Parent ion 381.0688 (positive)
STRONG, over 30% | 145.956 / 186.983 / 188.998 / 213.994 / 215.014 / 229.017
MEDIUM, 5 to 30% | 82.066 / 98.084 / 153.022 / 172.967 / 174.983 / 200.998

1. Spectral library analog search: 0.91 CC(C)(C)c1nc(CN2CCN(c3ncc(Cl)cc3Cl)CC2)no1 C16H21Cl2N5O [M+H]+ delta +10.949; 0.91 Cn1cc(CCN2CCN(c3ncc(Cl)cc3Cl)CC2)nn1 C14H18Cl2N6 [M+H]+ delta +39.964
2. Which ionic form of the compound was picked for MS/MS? [M+H]+
3. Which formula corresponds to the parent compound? C17H15Cl2FN4O
4. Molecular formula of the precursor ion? C17H16Cl2FN4O+
5. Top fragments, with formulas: 215.014 C9H9Cl2N2+; 188.998 C7H7Cl2N2+; 186.983 C7H5Cl2N2+; 174.983 C6H5Cl2N2+; 172.967 C6H3Cl2N2+; 145.956 C5H2Cl2N+; 98.084 C5H10N2+; 82.066 C5H8N+
6. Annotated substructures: tertiary amine, benzene ring, pyridine, piperazine, aryl fluoride, aryl chloride
7. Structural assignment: C(c1nc2cc(F)ccc2o1)N1CCN(c2ncc(Cl)cc2Cl)CC1
8. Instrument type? Bruker timsTOF Pro 2
9. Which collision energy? 60 eV
10. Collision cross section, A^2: 189.0
